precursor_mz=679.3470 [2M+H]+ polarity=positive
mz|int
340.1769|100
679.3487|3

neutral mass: 339.1695
formula: C18H21N5O2
instrument: Bruker timsTOF Pro 2
collision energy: 20 eV
ccs: 244.7
